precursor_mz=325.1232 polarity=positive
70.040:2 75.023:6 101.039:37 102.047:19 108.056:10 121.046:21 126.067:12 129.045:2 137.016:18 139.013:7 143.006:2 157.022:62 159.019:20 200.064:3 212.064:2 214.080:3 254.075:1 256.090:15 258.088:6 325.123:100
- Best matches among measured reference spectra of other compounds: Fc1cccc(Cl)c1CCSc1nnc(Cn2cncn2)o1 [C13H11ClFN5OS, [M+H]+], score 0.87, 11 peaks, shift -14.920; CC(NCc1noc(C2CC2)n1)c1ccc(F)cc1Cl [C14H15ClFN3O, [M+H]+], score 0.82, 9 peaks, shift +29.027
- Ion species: [M+H]+
- Possible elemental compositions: C20H17FO3 (-0.8 ppm), C7H20Cl2F2N8 (+1.0 ppm), C15H18ClFN4O (+1.9 ppm), C14H18FN4O2P (+2.4 ppm), C9H19F3N2O7 (+4.6 ppm); 57 CHNOPSFCl formulas within 10 ppm
- What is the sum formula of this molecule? C15H18ClFN4O
- Main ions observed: 256.090 C13H16ClFNO+; 157.022 C8H7ClF+; 126.067 C5H8N3O+; 121.046 C8H6F+; 75.023 C6H3+
- How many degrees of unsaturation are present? 8
- Annotation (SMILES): Fc1cccc(Cl)c1CCN1CCOC(Cn2cncn2)C1
- Which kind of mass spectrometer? Bruker timsTOF Pro 2
- Collision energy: 20/40/60 eV combined
- Collision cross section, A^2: 169.2
